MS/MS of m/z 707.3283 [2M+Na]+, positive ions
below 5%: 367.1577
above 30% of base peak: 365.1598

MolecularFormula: C18H22N4O3. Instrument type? Bruker timsTOF Pro 2. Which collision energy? 40 eV. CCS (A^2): 263.6.
